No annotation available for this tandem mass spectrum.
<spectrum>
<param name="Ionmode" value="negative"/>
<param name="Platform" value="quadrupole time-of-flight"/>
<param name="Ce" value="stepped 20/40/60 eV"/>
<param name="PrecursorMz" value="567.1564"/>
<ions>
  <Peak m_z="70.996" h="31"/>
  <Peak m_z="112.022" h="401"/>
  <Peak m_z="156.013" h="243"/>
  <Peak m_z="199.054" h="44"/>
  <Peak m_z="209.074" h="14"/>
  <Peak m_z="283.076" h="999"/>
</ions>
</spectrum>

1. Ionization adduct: [2M-H]-
2. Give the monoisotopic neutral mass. 284.0831
3. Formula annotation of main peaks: 283.076 C12H15N2O4S-; 199.054 C8H11N2O2S-; 112.022 C5H6NS-
4. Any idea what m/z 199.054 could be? C8H11N2O2S-
5. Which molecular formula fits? C12H16N2O4S
6. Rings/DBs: 6
7. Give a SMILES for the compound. O=C(c1sc(C)nc1C)N1CCOC(CC(=O)O)C1
8. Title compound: 2-[4-(2,4-dimethyl-1,3-thiazole-5-carbonyl)morpholin-2-yl]acetic acid
